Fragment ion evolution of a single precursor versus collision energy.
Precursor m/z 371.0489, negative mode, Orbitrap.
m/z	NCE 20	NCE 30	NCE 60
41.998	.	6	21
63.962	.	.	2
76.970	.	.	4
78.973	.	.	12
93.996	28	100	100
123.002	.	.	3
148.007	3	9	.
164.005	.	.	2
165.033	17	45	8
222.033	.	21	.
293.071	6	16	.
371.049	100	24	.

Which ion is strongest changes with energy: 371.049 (C13H15N4O5S2-) at the low end, 93.996 (CH4NO2S-) at the high end.
Question: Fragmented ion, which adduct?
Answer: [M-H]-
Question: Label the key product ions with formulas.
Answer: 293.071 C12H13N4O3S-, 222.033 C9H8N3O2S-, 165.033 C4H9N2O3S-, 93.996 CH4NO2S-, 78.973 HNO2S-, 41.998 CNO-
Question: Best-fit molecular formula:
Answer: C13H16N4O5S2
Question: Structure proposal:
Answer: C(=O)(CCNC(=O)CCc1nc(-c2ccsc2)no1)NS(C)(=O)=O
